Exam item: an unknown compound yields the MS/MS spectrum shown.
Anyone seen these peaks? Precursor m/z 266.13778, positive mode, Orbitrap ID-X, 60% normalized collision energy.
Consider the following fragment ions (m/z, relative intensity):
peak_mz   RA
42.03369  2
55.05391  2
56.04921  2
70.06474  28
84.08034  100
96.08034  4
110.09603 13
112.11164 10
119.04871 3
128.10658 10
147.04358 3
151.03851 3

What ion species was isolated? [M+H]+. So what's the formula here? C14H19NO4. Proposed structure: OC(COc1ccc2c(c1)OCO2)CN1CCCC1.
